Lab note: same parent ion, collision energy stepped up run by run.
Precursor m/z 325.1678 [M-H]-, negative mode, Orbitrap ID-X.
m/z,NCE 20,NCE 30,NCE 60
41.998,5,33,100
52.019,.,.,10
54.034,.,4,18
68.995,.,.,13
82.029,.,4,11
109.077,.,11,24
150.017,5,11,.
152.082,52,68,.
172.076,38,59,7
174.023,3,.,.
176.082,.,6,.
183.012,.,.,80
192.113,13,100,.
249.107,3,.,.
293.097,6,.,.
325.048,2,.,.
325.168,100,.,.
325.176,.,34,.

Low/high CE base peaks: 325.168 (C18H21N4O2-) / 41.998 (CNO-).
1. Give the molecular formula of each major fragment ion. 192.113 C10H14N3O-, 172.076 C11H10NO-, 152.082 C7H10N3O-, 109.077 C6H9N2-, 82.029 C4H4NO-, 54.034 C3H4N-, 41.998 CNO-
2. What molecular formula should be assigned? C18H22N4O2
3. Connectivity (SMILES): CCc1nn(C)cc1C(=O)NC1CCC(=O)NC1c1ccccc1
